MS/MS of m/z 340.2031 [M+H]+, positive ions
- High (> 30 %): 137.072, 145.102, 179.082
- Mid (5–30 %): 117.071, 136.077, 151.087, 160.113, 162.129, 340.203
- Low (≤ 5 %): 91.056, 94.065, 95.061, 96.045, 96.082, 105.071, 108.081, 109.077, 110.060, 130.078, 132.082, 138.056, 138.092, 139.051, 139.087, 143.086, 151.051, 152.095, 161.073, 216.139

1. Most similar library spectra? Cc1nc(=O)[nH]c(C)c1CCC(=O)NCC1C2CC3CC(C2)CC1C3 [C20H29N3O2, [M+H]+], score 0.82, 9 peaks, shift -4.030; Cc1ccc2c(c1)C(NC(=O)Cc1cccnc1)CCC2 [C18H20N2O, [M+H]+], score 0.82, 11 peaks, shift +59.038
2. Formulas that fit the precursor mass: C20H25N3O2 (+3.4 ppm), C10H23F2N9O2 (+4.6 ppm), C15H25F4N3O (+7.2 ppm); 28 CHNOPSFCl formulas within 10 ppm
3. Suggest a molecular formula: C20H25N3O2
4. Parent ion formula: C20H26N3O2+
5. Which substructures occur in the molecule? amide, benzene ring, pyrimidine
6. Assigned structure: CCC1c2ccccc2CCN1C(=O)CCc1c(C)nc(=O)[nH]c1C
7. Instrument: Bruker timsTOF Pro 2
8. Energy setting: 40 eV
9. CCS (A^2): 178.6
